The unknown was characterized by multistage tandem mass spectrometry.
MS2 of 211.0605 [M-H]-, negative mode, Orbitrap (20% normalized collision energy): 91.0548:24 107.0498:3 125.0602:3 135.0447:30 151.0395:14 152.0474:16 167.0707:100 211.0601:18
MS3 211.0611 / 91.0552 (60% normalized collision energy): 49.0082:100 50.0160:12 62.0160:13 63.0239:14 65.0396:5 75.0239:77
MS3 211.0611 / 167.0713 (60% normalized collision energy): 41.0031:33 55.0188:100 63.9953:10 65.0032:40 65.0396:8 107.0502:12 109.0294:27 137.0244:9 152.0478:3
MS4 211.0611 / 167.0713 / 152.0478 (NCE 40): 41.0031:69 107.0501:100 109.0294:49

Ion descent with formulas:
C10H11O5-, minus C3H4O5 gives C7H7-
C10H11O5-, minus CO2 gives C9H11O3-, minus CH3 gives C8H8O3-
Formula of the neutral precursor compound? C10H12O5
Assigned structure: COc1cc(C(C)CC(=O)O)oc(=O)c1
